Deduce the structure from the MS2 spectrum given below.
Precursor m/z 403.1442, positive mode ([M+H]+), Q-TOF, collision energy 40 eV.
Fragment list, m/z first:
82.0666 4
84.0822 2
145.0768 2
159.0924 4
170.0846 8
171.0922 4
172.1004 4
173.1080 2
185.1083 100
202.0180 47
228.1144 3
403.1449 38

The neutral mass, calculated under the [M+H]+ assumption, is 403.1442 - 1.0073 = 402.1369 Da.
Elemental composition C19H22N4O4S (+1.9 ppm, RDBE 11), picked from 163 formulas within 10 ppm.
Going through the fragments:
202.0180 C7H8NO4S+, loss of C12H15N3
185.1083 C12H13N2+, loss of C7H10N2O4S
172.1004 C11H12N2+, loss of C8H11N2O4S
171.0922 C11H11N2+, loss of C8H12N2O4S
159.0924 C10H11N2+, loss of C9H12N2O4S
82.0666 C5H8N+, loss of C14H15N3O4S
Which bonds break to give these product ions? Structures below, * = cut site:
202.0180 *C(=O)c1coc(S(=O)(=O)N(C)C)c1
185.1083 *CCCC(C*)c1nc2ccccc2[nH]1
82.0666 *C1CCCN(*)C1
Which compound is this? 4-[3-(1H-1,3-benzodiazol-2-yl)piperidine-1-carbonyl]-N,N-dimethylfuran-2-sulfonamide, C19H22N4O4S, SMILES CN(C)S(=O)(=O)c1cc(C(=O)N2CCCC(c3nc4ccccc4[nH]3)C2)co1.
